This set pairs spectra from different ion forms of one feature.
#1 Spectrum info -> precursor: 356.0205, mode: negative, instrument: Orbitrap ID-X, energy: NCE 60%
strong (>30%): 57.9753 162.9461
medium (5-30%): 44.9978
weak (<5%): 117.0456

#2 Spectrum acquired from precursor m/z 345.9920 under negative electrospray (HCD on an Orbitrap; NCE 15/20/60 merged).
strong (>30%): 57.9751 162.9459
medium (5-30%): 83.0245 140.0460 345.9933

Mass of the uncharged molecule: 311.0223 from 356.0205 as [M+HCOO]-, 311.0226 from 345.9920 as [M+Cl]-.
{"formula": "C12H13N3OS3", "fragments": "from the [M+HCOO]- precursor, 162.9461 C3H3N2S3-", "smiles": "CSc1nsc(SCCC(=O)Nc2ccccc2)n1"}
